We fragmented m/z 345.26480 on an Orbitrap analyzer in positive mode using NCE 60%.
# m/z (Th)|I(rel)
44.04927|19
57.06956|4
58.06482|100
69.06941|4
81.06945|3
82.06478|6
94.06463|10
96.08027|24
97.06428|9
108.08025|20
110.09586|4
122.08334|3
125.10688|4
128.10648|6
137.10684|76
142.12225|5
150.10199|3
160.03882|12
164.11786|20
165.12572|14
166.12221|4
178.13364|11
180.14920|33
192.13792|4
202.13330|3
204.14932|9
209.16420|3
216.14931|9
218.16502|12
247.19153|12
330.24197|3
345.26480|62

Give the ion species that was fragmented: [M+H]+
Molecular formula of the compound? C20H32N4O
What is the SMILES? CC(C)(C)c1ccc(N2CC3CN(CC4CCCOC4)CC3C2)nn1
